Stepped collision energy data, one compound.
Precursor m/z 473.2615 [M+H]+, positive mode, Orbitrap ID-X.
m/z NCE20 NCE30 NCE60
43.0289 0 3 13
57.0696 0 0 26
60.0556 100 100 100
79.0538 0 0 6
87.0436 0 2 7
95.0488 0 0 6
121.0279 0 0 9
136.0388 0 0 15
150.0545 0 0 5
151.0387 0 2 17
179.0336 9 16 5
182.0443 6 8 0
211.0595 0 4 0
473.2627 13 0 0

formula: C21H36N4O8
smiles: CC(=O)NC1C(N=C(N)N)C=C(C(=O)O)OC1C(OC)C(O)COC(=O)CCCCCCC
name: Laninamivir octanoate
